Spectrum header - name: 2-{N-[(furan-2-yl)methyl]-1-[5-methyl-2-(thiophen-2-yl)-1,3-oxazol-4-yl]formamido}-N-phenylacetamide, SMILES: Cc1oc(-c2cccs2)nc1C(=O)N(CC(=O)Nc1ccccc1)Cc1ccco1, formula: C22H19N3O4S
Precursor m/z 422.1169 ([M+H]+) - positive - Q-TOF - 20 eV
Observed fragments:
strong (>30%): 81.0336 [C5H5O+] 221.0385 249.0333 329.0590 [C16H13N2O4S+]
medium (5-30%): 174.0918 301.0644 [C15H13N2O3S+]
weak (<5%): 192.0122 [C9H6NO2S+] 223.0366 246.0586 251.0313 331.0573
Ion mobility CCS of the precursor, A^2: 198.0
